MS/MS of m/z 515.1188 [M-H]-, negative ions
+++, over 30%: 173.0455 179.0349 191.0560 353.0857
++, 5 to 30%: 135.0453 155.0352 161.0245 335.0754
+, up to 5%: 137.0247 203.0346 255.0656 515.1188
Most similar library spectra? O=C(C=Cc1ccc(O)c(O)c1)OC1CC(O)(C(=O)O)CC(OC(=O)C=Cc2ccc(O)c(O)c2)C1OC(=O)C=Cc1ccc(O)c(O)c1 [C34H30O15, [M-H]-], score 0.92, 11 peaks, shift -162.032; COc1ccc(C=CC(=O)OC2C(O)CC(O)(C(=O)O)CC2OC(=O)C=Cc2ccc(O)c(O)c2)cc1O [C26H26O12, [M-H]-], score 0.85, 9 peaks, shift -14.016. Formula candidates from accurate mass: C21H28F4O6S2 (-0.5 ppm), C24H19F3N4O6 (+0.8 ppm), C24H26Cl2N6OS (-1.0 ppm), C25H24O12 (-1.4 ppm), C18H21F5N4O8 (-3.6 ppm); 282 CHNOPSFCl formulas within 5 ppm. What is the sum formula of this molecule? C25H24O12. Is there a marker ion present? 191.0560 = quinate; 179.0349 = caffeate. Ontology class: Organooxygen compounds / Alcohols and polyols. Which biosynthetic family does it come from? Shikimates and Phenylpropanoids / Phenylpropanoids (C6-C3) / Cinnamic acids and derivatives. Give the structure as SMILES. O=C(C=Cc1ccc(O)c(O)c1)OC1CC(O)(C(=O)O)CC(O)C1OC(=O)C=Cc1ccc(O)c(O)c1. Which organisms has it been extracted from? Ipomoea batatas, Cynara cardunculus, among others. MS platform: Orbitrap ID-X. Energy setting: NCE 30.
